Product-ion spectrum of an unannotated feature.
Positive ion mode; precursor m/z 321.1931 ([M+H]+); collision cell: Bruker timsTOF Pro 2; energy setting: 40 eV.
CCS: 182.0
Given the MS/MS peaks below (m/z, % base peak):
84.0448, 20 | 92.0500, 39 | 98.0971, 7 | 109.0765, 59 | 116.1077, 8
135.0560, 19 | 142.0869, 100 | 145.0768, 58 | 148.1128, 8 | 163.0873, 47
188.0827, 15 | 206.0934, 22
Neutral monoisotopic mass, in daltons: 320.1848
Calculated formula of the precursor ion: C16H25N4O3+
Assigned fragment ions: 163.0873 C9H11N2O+; 145.0768 C9H9N2+; 142.0869 C7H12NO2+; 109.0765 C6H9N2+; 92.0500 C6H6N+
Ion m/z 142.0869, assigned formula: C7H12NO2+
Which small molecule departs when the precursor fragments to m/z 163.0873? C7H14N2O2
Give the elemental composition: C16H24N4O3
How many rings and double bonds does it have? 7
Identify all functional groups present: amide, urea, pyridine, morpholine
Write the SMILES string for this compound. Cc1ccc(NC(=O)CCNC(=O)N2CC(C)OC(C)C2)nc1
